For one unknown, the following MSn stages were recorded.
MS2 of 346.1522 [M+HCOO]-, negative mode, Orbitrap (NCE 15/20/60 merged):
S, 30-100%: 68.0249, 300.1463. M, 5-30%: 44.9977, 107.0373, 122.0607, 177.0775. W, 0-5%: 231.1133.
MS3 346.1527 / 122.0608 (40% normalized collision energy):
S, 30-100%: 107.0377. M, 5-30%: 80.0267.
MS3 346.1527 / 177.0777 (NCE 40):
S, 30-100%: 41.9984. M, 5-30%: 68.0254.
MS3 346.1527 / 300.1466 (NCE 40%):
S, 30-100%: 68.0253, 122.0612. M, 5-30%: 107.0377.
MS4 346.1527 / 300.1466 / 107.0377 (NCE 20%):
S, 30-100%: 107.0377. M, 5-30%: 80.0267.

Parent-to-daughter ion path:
C16H20N5O4-, minus C9H12N4O3 gives C7H8NO-
C16H20N5O4-, minus C8H11NO3 gives C8H9N4O-
C16H20N5O4-, minus CH2O2 gives C15H18N5O2-, minus C9H13N4O gives C6H5NO-
Which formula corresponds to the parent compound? C15H19N5O2
Elucidated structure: COc1cccc(NC(=O)N2CCCC2Cn2cncn2)c1
